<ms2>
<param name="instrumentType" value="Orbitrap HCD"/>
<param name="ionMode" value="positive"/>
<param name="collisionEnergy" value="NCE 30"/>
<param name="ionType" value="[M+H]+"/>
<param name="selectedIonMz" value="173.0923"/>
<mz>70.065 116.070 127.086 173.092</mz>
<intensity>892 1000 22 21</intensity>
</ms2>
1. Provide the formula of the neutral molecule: C7H12N2O3
2. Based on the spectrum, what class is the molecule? Organic acids and derivatives > Carboxylic acids and derivatives > Amino acids, peptides, and analogues
3. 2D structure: NCC(=O)N1CCCC1C(=O)O
4. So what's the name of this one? Glycyl-L-proline
